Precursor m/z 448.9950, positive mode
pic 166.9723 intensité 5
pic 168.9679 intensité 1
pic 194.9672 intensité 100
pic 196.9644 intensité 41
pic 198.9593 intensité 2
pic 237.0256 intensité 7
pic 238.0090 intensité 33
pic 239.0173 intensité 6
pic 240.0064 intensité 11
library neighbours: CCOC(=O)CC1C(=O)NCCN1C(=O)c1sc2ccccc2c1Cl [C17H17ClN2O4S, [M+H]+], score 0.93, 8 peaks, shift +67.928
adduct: [M+H]+
neutral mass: 447.9874
formula: C20H14Cl2N2O2S2
smiles: C(CNC(=O)c1sc2ccccc2c1Cl)NC(=O)c1sc2ccccc2c1Cl
name: 3-chloro-N-{2-[(3-chloro-1-benzothiophen-2-yl)formamido]ethyl}-1-benzothiophene-2-carboxamide
instrument: Bruker timsTOF Pro 2
collision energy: 40 eV
ccs: 204.7
